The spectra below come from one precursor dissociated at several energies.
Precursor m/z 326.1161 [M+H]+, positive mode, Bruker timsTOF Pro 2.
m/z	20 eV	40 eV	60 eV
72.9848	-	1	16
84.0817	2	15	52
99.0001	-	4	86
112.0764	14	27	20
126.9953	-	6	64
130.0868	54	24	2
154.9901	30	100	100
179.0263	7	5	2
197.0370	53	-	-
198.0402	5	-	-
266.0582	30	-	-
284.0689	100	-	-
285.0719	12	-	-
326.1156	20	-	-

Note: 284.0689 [C13H15ClNO4+] is the top peak at low CE, replaced by 154.9901 [C7H4ClO2+] once the energy is high.
{"fragments": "284.0689 C13H15ClNO4+; 266.0582 C13H13ClNO3+; 197.0370 C10H10ClO2+; 154.9901 C7H4ClO2+; 130.0868 C6H12NO2+; 126.9953 C6H4ClO+; 112.0764 C6H10NO+; 99.0001 C5H4Cl+", "formula": "C16H20ClNO4", "smiles": "CC(C)Oc1ccc(Cl)cc1C(=O)N1CCCC(C(=O)O)C1"}
